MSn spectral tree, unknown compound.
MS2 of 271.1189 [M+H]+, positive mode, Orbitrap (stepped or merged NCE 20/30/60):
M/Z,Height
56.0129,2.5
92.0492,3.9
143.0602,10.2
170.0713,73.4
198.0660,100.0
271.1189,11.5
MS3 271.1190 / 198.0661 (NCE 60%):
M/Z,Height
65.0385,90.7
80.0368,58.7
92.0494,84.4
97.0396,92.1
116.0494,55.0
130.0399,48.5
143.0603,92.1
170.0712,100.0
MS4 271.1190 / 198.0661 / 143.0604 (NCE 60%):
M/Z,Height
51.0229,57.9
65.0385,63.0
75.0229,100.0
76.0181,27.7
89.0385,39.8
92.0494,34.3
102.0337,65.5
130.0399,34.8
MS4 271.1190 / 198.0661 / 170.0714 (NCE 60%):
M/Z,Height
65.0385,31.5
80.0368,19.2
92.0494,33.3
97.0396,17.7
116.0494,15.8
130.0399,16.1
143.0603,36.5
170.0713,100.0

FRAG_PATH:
C14H15N4O2+, minus C3H7NO gives C11H8N3O+, minus C2HNO gives C9H7N2+
C14H15N4O2+, minus C3H7NO gives C11H8N3O+, minus CO gives C10H8N3+
1. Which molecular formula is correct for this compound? C14H14N4O2
2. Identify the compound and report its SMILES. O=C(c1cccc(Nc2ncccn2)c1)N1CC(O)C1
